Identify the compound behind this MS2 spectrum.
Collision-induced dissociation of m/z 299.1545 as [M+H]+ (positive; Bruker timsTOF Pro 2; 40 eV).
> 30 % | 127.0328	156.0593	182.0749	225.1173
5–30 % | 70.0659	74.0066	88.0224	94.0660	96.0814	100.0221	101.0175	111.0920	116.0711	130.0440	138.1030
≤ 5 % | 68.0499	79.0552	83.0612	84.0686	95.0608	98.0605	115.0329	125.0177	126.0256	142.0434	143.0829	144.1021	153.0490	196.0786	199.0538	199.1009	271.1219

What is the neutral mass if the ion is [M+H]+? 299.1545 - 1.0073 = 298.1472 Da.
Against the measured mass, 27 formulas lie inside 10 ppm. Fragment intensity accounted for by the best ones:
C13H22N4O2S +2.9 ppm, 100%
C11H24FN2O4P +4.9 ppm, 85%
C10H20F2N4O4 +6.6 ppm, 85%
C15H20F2N2O2 -6.9 ppm, 86%
C8H20F2N8S -9.2 ppm, 83%
C13H22N4O2S explains m/z 125.0177 as C5H5N2S+, a fragment for which C15H20F2N2O2 has no subformula.
Given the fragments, C13H22N4O2S is the most plausible formula (+2.9 ppm; RDBE 5).
Major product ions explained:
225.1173 C10H17N4S+, loss of C3H6O2 (methyl acetate or propionic acid)
182.0749 C8H12N3S+, loss of C5H11NO2
156.0593 C6H10N3S+, loss of C7H13NO2
127.0328 C5H7N2S+, loss of C8H16N2O2
116.0711 C5H10NO2+, loss of C8H13N3S
111.0920 C6H11N2+, loss of C7H12N2O2S
101.0175 C3H5N2S+, loss of C10H18N2O2
96.0814 C6H10N+, loss of C7H13N3O2S
70.0659 C4H8N+, loss of C9H15N3O2S
Fragment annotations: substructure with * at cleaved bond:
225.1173 *C(C)N1CCN(c2nc(CC)ns2)CC1
182.0749 *CCN(CC*)c1nc(CC)ns1
116.0711 *N(*)C(C)C(=O)OCC
111.0920 *C(C)N1CCN(*)CC1
Final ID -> CCOC(=O)C(C)N1CCN(c2nc(CC)ns2)CC1 | C13H22N4O2S
